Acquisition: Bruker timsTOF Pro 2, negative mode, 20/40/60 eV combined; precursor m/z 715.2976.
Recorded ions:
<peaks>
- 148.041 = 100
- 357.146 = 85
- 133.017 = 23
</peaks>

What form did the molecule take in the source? [2M-H]-
Elemental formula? C19H22N2O5
Which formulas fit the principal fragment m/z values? 357.146 C19H21N2O5-; 148.041 C8H6NO2-
Predicted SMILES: COc1cc(C#N)ccc1OCC(=O)N1C(C(=O)O)CC2CCCCC21
